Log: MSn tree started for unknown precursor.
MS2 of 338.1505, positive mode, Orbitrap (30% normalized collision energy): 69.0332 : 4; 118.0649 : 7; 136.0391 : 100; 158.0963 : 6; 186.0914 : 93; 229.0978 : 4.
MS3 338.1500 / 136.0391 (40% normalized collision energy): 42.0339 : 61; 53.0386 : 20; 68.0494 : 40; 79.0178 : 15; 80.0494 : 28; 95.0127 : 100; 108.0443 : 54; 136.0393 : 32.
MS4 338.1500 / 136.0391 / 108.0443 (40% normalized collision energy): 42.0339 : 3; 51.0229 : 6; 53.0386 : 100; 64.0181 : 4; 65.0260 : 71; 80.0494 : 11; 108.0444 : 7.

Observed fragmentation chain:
C19H20N3O3+, minus C12H14N2O gives C7H6NO2+, minus CO gives C6H6NO+
What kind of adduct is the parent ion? [M+H]+. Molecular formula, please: C19H19N3O3. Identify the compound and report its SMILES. Cc1ccc(-c2nc(CCNC(=O)c3ccc(=O)n(C)c3)co2)cc1.
